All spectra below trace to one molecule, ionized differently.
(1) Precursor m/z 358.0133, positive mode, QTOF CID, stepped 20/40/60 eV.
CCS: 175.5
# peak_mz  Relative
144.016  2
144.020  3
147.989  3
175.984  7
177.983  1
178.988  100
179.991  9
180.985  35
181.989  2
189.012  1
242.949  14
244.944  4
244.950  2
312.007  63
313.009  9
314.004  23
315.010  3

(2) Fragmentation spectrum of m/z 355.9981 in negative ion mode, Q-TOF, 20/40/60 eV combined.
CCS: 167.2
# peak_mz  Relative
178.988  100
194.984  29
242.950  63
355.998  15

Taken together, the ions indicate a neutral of 357.0060 from 358.0133 as [M+H]+; 357.0054 from 355.9981 as [M-H]-.
{"formula": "C12H11ClF3NO4S", "fragments": "from the [M-H]- precursor, 242.950 C7H3ClF3O2S-; 178.988 C7H3ClF3-", "smiles": "O=C(O)C1CCCN1S(=O)(=O)c1cc(Cl)ccc1C(F)(F)F"}
